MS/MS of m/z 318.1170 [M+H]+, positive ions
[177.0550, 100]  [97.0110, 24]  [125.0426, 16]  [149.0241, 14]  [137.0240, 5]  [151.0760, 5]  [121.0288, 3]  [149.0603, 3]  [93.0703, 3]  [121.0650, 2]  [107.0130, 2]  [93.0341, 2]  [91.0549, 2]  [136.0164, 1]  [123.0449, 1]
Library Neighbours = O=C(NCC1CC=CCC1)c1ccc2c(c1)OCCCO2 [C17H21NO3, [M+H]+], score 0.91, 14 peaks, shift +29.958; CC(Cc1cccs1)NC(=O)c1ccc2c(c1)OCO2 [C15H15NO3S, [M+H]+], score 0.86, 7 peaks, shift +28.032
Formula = C17H19NO3S
Precursor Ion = C17H20NO3S+
Fragments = 177.0550 C10H9O3+; 125.0426 C7H9S+; 97.0110 C5H5S+
Smiles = C(=O)(NC(C)Cc1ccsc1)c1ccc2c(c1)OCCCO2
Name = N-[1-(thiophen-3-yl)propan-2-yl]-3,4-dihydro-2H-1,5-benzodioxepine-7-carboxamide
Instrument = Bruker timsTOF Pro 2
Collision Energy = 40 eV
